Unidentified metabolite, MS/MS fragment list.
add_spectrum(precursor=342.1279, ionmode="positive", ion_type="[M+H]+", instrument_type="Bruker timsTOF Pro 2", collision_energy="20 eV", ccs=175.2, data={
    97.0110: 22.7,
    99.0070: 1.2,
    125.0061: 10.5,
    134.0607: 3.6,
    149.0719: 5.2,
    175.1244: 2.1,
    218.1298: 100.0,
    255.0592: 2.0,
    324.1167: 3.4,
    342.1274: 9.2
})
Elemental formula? C18H19N3O2S
Compound: N-{2-methyl-6-[3-(propan-2-yl)-1,2,4-oxadiazol-5-yl]phenyl}-2-(thiophen-2-yl)acetamide
SMILES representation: Cc1cccc(-c2nc(C(C)C)no2)c1NC(=O)Cc1cccs1
